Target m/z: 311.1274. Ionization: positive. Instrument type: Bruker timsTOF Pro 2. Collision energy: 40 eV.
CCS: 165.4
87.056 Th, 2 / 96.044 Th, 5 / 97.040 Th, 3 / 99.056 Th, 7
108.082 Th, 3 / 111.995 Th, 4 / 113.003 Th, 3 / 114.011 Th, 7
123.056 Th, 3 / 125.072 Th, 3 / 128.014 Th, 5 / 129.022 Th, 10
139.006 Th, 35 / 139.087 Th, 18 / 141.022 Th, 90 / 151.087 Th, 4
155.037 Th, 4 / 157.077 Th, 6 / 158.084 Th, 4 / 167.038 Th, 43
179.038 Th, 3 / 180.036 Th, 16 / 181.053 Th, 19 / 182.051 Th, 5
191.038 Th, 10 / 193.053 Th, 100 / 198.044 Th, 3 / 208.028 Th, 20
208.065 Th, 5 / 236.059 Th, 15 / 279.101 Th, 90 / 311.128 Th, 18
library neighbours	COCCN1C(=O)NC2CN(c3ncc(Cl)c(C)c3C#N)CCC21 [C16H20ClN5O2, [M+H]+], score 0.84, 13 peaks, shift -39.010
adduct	[M+H]+
candidate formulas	C9H16F2N6O4 (0.0 ppm), C11H22N2O6S (+0.9 ppm), C14H19ClN4O2 (+1.5 ppm), C12H18N6O2S (-3.5 ppm), C8H19F4N4O2P (+6.3 ppm); 44 CHNOPSFCl formulas within 10 ppm
formula	C14H19ClN4O2
fragments	279.101 C13H16ClN4O+, 208.028 C9H7ClN3O+, 193.053 C10H10ClN2+, 181.053 C9H10ClN2+, 167.038 C8H8ClN2+, 141.022 C6H6ClN2+, 139.087 C7H11N2O+, 139.006 C6H4ClN2+
neutral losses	CH4O (methanol) to 279.101
groups	methoxy, urea, pyridine, piperidine, aryl chloride
smiles	COCCN1C(=O)NC2CN(c3ccncc3Cl)CCC21
